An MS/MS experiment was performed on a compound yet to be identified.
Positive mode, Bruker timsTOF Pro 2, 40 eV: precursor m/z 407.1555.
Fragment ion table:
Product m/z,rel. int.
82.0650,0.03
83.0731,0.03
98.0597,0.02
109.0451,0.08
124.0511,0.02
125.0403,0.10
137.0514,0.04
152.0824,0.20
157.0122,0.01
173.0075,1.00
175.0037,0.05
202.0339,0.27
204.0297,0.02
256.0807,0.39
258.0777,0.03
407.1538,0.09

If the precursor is [M+H]+, then M = 407.1555 - 1.0073 = 406.1482 Da.
161 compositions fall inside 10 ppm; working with C19H23FN4O3S (+1.8 ppm; RDBE 10).
The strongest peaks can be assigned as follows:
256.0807 C12H15FNO2S+, loss of C7H9N3O
202.0339 C8H9FNO2S+, loss of C11H15N3O
173.0075 C7H6FO2S+, loss of C12H18N4O
152.0824 C7H10N3O+, loss of C12H14FNO2S
109.0451 C7H6F+, loss of C12H18N4O3S; fluorobenzyl
Matched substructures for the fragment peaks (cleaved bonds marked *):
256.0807 *C1CCCN(S(=O)(=O)c2ccc(C)cc2F)C1
173.0075 *S(=O)(=O)c1ccc(C)cc1F
152.0824 *n1ncc(N2CCC2)cc1=O
109.0451 *c1ccc(C)cc1F
Result: 5-(azetidin-1-yl)-2-[1-(2-fluoro-4-methylbenzenesulfonyl)piperidin-3-yl]-2,3-dihydropyridazin-3-one | C19H23FN4O3S | O=c1cc(N2CCC2)cnn1C1CCCN(S(=O)(=O)c2ccc(C)cc2F)C1
Note: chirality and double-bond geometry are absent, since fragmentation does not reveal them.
